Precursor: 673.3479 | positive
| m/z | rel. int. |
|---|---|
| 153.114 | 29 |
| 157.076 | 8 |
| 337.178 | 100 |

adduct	[2M+H]+
formula	C18H20N6O
smiles	n12c(CC)nnc1CN(C(=O)Cc1cnn(-c3ccccc3)c1)CC2
instrument	Bruker timsTOF Pro 2
collision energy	60 eV
ccs	243.1
